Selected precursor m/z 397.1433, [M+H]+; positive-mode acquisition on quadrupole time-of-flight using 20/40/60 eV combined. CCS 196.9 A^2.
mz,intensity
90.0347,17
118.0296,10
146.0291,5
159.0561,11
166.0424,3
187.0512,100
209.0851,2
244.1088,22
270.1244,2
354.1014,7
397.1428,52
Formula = C21H21ClN4O2
Smiles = Cc1nnc(-c2ccc(C(=O)N3CCCN(c4ccccc4Cl)CC3)cc2)o1
